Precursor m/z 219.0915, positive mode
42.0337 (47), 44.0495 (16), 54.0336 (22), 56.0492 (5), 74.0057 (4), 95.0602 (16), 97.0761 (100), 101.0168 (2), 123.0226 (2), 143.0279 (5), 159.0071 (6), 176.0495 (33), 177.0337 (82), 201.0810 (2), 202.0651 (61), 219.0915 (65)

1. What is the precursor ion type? [M+H]+
2. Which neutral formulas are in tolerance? C7H11F5N2 (-0.1 ppm), C15H10N2 (-0.8 ppm), C5H8F2N8 (+1.0 ppm), C7H14N4O2S (+2.2 ppm)
3. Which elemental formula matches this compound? C7H14N4O2S
4. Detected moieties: primary amine, sulfonamide, imidazole
5. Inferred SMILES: Cc1nc(S(=O)(=O)NCCN)cn1C
6. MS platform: Orbitrap ID-X
7. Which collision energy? stepped or merged NCE 20/30/60
